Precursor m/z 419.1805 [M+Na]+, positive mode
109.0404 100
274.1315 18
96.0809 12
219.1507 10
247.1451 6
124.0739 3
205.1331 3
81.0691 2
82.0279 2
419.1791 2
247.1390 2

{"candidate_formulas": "C19H32Cl2F2N2 (+0.6 ppm), C20H24N6O3 (+0.7 ppm), C17H25FN6O4 (-2.2 ppm), C18H21FN10 (-5.5 ppm), C18H23F3N6O (+6.9 ppm); 87 CHNOPSFCl formulas within 10 ppm", "formula": "C20H24N6O3", "fragments": "219.1507 C13H19N2O+, 109.0404 C5H5N2O+, 96.0809 C6H10N+", "smiles": "Cn1cc(-c2nc(C3CCCCCN3C(=O)c3noc4c3CCCC4)no2)cn1", "instrument": "Bruker timsTOF Pro 2", "collision_energy": "40 eV", "ccs": "207.3"}
